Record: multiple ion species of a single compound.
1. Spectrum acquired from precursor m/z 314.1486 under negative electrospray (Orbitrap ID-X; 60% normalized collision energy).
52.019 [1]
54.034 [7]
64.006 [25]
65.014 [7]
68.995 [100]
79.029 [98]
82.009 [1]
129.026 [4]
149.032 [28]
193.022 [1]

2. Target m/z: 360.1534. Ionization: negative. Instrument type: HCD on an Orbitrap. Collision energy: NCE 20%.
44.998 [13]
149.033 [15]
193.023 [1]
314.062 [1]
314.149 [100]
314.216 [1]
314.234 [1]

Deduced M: 315.1559 from 314.1486 as [M-H]-; 315.1552 from 360.1534 as [M+HCOO]-.
Which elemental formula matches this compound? C15H20F3N3O
Fragment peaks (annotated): from the [M+HCOO]- precursor, 314.149 C15H19F3N3O-; 149.033 C5H4F3N2-
Please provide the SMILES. CC(NC(=O)c1cc(C(F)(F)F)nn1C)C1CC2CCC1C2
